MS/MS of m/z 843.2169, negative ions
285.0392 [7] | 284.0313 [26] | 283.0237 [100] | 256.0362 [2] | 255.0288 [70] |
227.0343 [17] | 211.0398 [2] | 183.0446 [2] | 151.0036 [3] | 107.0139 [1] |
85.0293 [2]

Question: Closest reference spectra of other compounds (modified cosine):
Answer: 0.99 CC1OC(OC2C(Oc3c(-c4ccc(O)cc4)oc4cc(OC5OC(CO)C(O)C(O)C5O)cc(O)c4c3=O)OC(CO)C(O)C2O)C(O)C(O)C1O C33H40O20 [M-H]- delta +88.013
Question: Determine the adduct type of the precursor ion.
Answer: [M+HCOO]-
Question: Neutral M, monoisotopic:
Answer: 798.2219
Question: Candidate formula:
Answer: C35H42O21
Question: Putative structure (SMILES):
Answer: CC(=O)OCC1OC(Oc2c(-c3ccc(O)cc3)oc3cc(OC4OC(CO)C(O)C(O)C4O)cc(O)c3c2=O)C(OC2OC(C)C(O)C(O)C2O)C(O)C1O
Question: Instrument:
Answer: Orbitrap ID-X
Question: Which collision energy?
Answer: 60% (normalized)
